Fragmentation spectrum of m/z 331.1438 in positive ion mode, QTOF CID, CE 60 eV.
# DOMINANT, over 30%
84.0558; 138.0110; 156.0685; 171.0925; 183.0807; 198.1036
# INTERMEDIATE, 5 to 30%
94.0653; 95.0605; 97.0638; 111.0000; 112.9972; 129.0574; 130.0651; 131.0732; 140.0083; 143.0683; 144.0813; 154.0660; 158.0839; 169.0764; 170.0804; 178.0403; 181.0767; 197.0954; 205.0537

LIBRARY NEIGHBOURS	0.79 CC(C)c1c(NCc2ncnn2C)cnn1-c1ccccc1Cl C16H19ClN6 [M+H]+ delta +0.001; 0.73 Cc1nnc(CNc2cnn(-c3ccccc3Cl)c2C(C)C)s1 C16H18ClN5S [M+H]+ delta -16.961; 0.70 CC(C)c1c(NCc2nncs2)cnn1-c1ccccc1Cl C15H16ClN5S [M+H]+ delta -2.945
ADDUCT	[M+H]+
CANDIDATE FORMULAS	C16H19ClN6 (+1.7 ppm), C16H18F4N2O (+3.0 ppm), C13H27FO4S2 (+9.2 ppm); 59 CHNOPSFCl formulas within 10 ppm
FORMULA	C16H19ClN6
PRECURSOR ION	C16H20ClN6+
FRAGMENTS	205.0537 C11H10ClN2+; 181.0767 C12H9N2+; 171.0925 C11H11N2+; 169.0764 C11H9N2+; 111.0000 C6H4Cl+; 97.0638 C4H7N3+; 94.0653 C6H8N+; 84.0558 C3H6N3+
SMILES	CC(C)c1c(NCc2cnnn2C)cnn1-c1ccccc1Cl
NAME	1-(2-chlorophenyl)-N-[(1-methyl-1H-1,2,3-triazol-5-yl)methyl]-5-(propan-2-yl)-1H-pyrazol-4-amine
